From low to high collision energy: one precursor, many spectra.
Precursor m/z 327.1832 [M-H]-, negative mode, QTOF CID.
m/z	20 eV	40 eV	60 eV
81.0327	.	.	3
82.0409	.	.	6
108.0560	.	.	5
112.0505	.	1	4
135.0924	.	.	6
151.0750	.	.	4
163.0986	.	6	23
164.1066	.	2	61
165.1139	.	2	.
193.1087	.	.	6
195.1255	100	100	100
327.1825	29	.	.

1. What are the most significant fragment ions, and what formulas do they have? 195.1255 C9H15N4O-, 164.1066 C10H14NO-, 163.0986 C8H11N4-
2. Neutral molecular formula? C18H24N4O2
3. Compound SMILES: COCc1n[nH]c(C2CCCCN2C(=O)Cc2ccccc2C)n1
4. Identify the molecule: 1-{2-[3-(methoxymethyl)-1H-1,2,4-triazol-5-yl]piperidin-1-yl}-2-(2-methylphenyl)ethan-1-one
